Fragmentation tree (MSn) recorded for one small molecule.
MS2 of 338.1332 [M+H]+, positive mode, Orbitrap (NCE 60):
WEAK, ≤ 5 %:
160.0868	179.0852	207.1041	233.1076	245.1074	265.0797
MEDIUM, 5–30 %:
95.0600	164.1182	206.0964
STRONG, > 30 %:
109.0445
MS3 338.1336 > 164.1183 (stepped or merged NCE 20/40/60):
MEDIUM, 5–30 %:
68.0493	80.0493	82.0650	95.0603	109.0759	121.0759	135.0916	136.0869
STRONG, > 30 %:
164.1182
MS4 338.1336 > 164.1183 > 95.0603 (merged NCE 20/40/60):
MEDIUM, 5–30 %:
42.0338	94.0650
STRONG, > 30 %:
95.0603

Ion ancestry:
C16H21FN3O2S+ -(C7H7FO2S)-> C9H14N3+ -(C4H7N)-> C5H7N2+
formula	C16H20FN3O2S
smiles	O=S(=O)(Cc1ccccc1F)N1CCCC(c2ccn(C)n2)C1
